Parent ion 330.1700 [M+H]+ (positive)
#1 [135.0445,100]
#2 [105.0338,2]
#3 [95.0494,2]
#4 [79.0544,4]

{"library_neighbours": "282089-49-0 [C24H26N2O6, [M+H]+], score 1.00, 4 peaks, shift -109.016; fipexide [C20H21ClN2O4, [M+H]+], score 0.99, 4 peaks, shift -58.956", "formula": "C19H23NO4", "diagnostic_ions": "135.0445 = methylenedioxybenzyl or methoxybenzoyl", "smiles": "c1(OCc2ccc3c(c2)OCO3)ccc(CNC(CC)CO)cc1", "instrument": "Orbitrap ID-X", "collision_energy": "60% (normalized)"}
